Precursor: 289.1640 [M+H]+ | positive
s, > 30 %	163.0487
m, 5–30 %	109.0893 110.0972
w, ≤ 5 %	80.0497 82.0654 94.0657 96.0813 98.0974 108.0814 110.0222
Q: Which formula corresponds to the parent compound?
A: C13H19F3N4
Q: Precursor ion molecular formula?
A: C13H20F3N4+
Q: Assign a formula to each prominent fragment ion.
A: 163.0487 C6H6F3N2+; 110.0972 C7H12N+; 108.0814 C7H10N+; 82.0654 C5H8N+
Q: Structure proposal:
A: Cn1nc(C(F)(F)F)cc1CN1CCC2(CCCN2)C1
Q: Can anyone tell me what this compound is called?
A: 7-{[1-methyl-3-(trifluoromethyl)-1H-pyrazol-5-yl]methyl}-1,7-diazaspiro[4.4]nonane
Q: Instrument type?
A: Bruker timsTOF Pro 2
Q: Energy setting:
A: 40 eV
Q: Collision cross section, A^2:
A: 166.4
